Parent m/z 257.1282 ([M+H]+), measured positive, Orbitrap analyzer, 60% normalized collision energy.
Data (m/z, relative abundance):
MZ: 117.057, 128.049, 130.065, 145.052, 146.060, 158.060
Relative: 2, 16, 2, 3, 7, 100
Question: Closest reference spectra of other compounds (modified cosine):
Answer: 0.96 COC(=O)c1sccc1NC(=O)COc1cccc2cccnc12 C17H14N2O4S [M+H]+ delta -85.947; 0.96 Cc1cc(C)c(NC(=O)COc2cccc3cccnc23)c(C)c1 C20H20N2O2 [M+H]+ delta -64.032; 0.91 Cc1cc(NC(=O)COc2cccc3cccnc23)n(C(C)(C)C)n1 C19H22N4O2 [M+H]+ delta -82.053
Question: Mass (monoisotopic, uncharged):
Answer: 256.1212
Question: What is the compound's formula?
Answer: C15H16N2O2
Question: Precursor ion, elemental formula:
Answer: C15H17N2O2+
Question: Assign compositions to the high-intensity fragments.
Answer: 158.060 C10H8NO+; 146.060 C9H8NO+; 145.052 C9H7NO+; 128.049 C9H6N+
Question: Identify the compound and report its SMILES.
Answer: C1C(C)CN1C(=O)COc1cccc2cccnc12
